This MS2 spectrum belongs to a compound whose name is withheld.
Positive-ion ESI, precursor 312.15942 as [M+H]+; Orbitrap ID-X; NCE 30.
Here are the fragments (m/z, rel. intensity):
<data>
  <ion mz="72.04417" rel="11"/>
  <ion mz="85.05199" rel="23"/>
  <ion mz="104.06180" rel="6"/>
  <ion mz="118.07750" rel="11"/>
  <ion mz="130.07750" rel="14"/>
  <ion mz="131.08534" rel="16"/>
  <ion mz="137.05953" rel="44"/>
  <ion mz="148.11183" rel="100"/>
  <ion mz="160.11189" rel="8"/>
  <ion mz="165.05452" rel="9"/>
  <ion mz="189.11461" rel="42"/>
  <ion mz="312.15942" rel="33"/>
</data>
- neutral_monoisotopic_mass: 311.1521
- What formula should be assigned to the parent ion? C19H22NO3+
- MS2 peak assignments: 189.11461 C12H15NO+; 148.11183 C10H14N+; 137.05953 C8H9O2+; 131.08534 C10H11+; 130.07750 C10H10+; 118.07750 C9H10+; 85.05199 C4H7NO+; 72.04417 C3H6NO+
- Any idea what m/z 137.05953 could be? C8H9O2+
- Interpret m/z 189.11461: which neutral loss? C7H7O2
- What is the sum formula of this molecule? C19H21NO3
- how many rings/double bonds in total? 10
- Annotated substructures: amide, methoxy, benzene ring, pyrrolidine
- Deduced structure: COc1ccc(OCC(=O)N2CCC(c3ccccc3)C2)cc1
